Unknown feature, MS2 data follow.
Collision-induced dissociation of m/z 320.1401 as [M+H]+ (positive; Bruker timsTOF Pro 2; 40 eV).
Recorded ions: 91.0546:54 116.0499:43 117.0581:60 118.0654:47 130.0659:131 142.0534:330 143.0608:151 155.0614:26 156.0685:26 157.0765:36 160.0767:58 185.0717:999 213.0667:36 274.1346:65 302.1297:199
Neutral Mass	319.1321
Precursor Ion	C19H18N3O2+
Neutral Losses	H2O (water) to 302.1297
Formula	C19H17N3O2
Rdbe	13
Smiles	Cc1cccc(-n2ccc(=O)c(C(=O)Nc3ccccc3C)n2)c1
